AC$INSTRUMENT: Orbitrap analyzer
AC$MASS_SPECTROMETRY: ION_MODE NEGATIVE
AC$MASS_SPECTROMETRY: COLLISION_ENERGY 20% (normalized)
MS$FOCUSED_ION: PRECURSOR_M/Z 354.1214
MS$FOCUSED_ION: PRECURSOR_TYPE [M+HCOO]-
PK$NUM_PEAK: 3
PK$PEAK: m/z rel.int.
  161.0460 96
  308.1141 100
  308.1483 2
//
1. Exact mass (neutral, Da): 309.1226
2. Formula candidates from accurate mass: C8H17ClFN9O (+1.1 ppm), C16H15N5O2 (+2.0 ppm), C8H16F5N5O2 (+2.5 ppm), C12H20FNO7 (+2.6 ppm), C15H20ClN3O2 (-3.9 ppm); 17 CHNOPSFCl formulas within 5 ppm
3. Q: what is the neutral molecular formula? C16H15N5O2
4. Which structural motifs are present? urea; benzene ring
5. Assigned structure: c1cc(NC(=O)NCCc2ccccc2)cc2c(=O)nn[nH]c12
